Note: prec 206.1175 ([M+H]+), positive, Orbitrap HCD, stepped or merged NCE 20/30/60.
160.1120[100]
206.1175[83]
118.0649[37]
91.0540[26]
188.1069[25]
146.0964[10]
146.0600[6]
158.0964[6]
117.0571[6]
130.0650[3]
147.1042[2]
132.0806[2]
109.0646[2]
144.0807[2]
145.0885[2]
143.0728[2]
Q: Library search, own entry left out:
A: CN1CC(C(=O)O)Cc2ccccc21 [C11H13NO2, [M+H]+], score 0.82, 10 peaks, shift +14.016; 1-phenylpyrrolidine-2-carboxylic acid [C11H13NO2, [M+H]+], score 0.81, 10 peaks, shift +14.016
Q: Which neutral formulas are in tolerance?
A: C12H15NO2 (-0.3 ppm), C5H15N7S (-3.6 ppm), C7H16ClN5 (+3.9 ppm)
Q: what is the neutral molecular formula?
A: C12H15NO2
Q: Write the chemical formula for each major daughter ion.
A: 160.1120 C11H14N+; 118.0649 C8H8N+; 91.0540 C7H7+
Q: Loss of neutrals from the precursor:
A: CH2O2 (formic acid (or H2O + CO)) to 160.1120
Q: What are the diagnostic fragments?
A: 91.0540 = benzyl/tropylium
Q: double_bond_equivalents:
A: 6
Q: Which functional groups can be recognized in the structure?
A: carboxylic acid, aniline nitrogen, benzene ring, pyrrolidine
Q: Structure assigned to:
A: 2-[2-(pyrrolidin-1-yl)phenyl]acetic acid
Q: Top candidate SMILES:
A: O=C(O)Cc1ccccc1N1CCCC1
